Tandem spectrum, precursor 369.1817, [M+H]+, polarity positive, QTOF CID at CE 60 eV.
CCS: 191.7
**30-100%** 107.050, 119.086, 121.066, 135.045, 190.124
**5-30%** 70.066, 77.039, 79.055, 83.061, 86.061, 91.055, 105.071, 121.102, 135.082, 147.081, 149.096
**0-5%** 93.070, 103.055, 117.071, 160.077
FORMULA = C21H24N2O4
FRAGMENTS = 135.045 C8H7O2+; 119.086 C9H11+; 107.050 C7H7O+
RDBE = 11
SMILES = Cc1ccc2c(c1)CN(C(C)C(=O)NCc1ccc(C(=O)O)cc1)CCO2
